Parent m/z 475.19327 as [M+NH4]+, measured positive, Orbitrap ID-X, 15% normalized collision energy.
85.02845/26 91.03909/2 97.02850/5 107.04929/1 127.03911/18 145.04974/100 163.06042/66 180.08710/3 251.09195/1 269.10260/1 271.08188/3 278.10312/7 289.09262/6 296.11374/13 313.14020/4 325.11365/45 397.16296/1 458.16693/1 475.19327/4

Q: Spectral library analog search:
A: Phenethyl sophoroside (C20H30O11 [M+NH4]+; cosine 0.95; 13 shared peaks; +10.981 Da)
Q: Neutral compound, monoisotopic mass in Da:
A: 457.1584
Q: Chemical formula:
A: C20H27NO11
Q: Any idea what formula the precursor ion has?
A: C20H31N2O11+
Q: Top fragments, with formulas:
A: 325.11365 C12H21O10+, 163.06042 C6H11O5+, 145.04974 C6H9O4+
Q: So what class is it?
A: Organooxygen compounds / Carbohydrates and carbohydrate conjugates
Q: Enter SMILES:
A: N#CC(OC1OC(COC2OC(CO)C(O)C(O)C2O)C(O)C(O)C1O)c1ccccc1
Q: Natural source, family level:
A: Rosaceae
